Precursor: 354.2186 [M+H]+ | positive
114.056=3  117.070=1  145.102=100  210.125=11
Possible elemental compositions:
C18H28FN3O3 (-0.4 ppm), C20H32ClNO2 (-2.4 ppm), C21H27N3O2 (+2.8 ppm), C16H27F4N3O (+6.5 ppm); 31 CHNOPSFCl formulas within 10 ppm
Top-ranked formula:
C21H27N3O2
Annotate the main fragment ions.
210.125 C10H16N3O2+, 145.102 C11H13+
Elucidated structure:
CC1(C)CC(NCC2CCOC2c2nc(C3CC3)no2)c2ccccc21
Instrument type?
Bruker timsTOF Pro 2
Energy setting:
20 eV
Collision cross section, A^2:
185.9
